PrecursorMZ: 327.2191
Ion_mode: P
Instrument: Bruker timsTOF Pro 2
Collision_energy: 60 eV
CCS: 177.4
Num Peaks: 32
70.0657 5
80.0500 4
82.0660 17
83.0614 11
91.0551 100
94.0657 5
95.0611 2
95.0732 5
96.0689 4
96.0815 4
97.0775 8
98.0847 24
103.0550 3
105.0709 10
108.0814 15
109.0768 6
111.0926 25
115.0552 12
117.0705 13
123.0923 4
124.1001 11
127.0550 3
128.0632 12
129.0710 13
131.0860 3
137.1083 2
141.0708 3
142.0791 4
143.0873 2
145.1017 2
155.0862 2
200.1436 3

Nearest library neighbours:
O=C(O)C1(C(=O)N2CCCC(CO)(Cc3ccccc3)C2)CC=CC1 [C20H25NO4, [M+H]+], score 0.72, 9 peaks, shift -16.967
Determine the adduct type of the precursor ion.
[M+H]+
Formulas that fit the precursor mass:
C17H31N2O2P (-1.5 ppm), C9H27FN10S (-2.0 ppm), C19H26N4O (+3.6 ppm), C12H23FN10 (+8.3 ppm); 18 CHNOPSFCl formulas within 10 ppm
State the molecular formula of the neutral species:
C19H26N4O
Fragment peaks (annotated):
111.0926 C6H11N2+, 98.0847 C5H10N2+, 91.0551 C7H7+
Marker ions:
91.0551 = benzyl/tropylium
Any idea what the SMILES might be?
Cc1noc(C2CN(CCC3CC3c3ccccc3)CCN2C)n1
